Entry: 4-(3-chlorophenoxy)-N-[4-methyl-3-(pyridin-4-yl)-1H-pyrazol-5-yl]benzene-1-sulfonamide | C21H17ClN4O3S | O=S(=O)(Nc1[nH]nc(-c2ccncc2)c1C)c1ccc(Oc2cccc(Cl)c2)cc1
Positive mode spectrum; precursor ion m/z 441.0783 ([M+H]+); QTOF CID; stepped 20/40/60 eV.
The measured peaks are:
major	174.090 / 441.079 [C21H18ClN4O3S+]
moderate	79.042 [C5H5N+] / 130.053 / 146.078 / 157.064 / 173.083 [C9H9N4+]
minor	145.076
